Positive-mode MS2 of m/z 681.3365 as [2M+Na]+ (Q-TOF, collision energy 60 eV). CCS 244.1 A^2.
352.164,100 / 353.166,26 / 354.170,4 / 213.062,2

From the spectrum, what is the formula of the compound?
C18H23N3O3
Rings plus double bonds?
9
